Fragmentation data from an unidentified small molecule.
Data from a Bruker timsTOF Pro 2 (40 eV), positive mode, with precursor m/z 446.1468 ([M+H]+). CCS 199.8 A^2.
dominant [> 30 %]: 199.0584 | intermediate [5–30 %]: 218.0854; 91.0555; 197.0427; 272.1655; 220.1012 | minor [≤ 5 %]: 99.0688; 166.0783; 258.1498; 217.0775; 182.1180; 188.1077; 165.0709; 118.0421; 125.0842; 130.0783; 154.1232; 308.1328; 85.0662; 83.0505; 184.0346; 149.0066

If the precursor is [M+H]+, then M = 446.1468 - 1.0073 = 445.1395 Da.
Taking C23H27NO4S2 from the 235 candidates at 10 ppm (+3.1 ppm error, RDBE 11).
Major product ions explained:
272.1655 C17H22NO2+, loss of C6H6O2S2
218.0854 C9H16NO3S+, loss of C14H12OS
199.0584 C13H11S+, loss of C10H17NO4S
197.0427 C13H9S+, loss of C10H19NO4S
91.0555 C7H7+, loss of C16H21NO4S2; benzyl/tropylium
Fragmentation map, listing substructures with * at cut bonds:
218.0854 *N(CC1CCCO1)C1CCS(=O)(=O)C1
199.0584 *C(Sc1ccccc1)c1ccccc1
197.0427 *C(Sc1ccccc1)c1ccccc1
91.0555 *C(*)c1ccccc1
Compound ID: N-(1,1-dioxo-1lambda6-thiolan-3-yl)-N-[(oxolan-2-yl)methyl]-2-phenyl-2-(phenylsulfanyl)acetamide; molecular formula C23H27NO4S2; SMILES C(C1CCCO1)N(C(=O)C(Sc1ccccc1)c1ccccc1)C1CCS(=O)(=O)C1
Stereochemistry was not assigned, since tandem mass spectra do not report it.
